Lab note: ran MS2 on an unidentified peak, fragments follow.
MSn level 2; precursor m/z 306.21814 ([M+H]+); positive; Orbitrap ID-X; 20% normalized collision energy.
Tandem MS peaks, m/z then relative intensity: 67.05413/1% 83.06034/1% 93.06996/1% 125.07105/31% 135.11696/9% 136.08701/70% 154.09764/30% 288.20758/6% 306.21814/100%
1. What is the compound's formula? C17H27N3O2
2. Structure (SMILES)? Cn1nccc1C1(O)CN(C(=O)CCCC2CCCCC2)C1
